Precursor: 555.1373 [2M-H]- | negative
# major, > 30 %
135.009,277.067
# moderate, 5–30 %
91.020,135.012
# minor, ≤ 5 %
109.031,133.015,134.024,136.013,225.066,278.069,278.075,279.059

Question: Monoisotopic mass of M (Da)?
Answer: 278.0725
Question: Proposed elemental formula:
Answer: C13H14N2O3S
Question: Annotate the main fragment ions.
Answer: 135.009 C7H3O3-, 134.024 C7H4NO2-, 91.020 C6H3O-
Question: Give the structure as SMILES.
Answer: Cc1nc(C)c(CNC(=O)c2c(O)cccc2O)s1
Question: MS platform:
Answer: Bruker timsTOF Pro 2
Question: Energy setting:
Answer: 60 eV
Question: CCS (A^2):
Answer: 222.3
